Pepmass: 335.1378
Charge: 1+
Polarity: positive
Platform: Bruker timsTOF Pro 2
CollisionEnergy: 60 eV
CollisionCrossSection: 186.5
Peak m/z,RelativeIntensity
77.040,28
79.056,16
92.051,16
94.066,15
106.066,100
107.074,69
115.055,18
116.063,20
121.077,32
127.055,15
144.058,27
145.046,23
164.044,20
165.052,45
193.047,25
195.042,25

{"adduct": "[M+H]+", "neutral_mass": "334.1293", "formula": "C18H17F3N2O", "fragments": "195.042 C11H6F3+, 193.047 C11H7F2O+, 144.058 C10H8O+", "groups": "amide, benzene ring, pyridine, trifluoromethyl", "smiles": "Cc1ccc(CNC(=O)C2CC2c2cccc(C(F)(F)F)c2)cn1", "name": "N-[(6-methylpyridin-3-yl)methyl]-2-[3-(trifluoromethyl)phenyl]cyclopropane-1-carboxamide"}
